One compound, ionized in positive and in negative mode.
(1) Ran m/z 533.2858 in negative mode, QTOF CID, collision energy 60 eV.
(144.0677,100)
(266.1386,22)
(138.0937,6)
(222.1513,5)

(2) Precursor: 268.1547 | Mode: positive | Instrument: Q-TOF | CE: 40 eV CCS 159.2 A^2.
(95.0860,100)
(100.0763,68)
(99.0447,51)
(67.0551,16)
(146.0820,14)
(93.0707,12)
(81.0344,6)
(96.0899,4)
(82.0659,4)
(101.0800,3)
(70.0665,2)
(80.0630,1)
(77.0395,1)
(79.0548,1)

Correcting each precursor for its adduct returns 267.1465 from 533.2858 as [2M-H]-; 267.1474 from 268.1547 as [M+H]+.
FORMULA	C14H21NO4
FRAGMENTS	from the [M+H]+ precursor, 146.0820 C6H12NO3+; 100.0763 C5H10NO+; 99.0447 C5H7O2+; 95.0860 C7H11+; 67.0551 C5H7+
SMILES	O=C(CC1=CCCCC1)NC1(C(=O)O)CCOCC1
